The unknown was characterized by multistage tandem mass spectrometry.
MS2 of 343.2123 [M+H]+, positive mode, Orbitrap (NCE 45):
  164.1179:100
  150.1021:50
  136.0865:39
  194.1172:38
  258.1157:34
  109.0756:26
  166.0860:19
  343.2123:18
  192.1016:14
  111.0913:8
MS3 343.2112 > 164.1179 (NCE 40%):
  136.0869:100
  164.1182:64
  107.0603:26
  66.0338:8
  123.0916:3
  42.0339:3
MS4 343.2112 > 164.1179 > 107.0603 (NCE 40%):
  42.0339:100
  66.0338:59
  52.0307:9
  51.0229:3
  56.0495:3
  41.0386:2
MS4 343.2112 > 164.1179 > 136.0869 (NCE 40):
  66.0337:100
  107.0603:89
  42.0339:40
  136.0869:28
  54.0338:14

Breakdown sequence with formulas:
C19H27N4O2+ -(C10H13NO2)-> C9H14N3+ -(C3H7N)-> C6H7N2+
C19H27N4O2+ -(C10H13NO2)-> C9H14N3+ -(C2H4)-> C7H10N3+
{"formula": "C19H26N4O2", "smiles": "COc1cc(OC)cc(N2CCCN(c3cc(C)nc(C)n3)CC2)c1"}
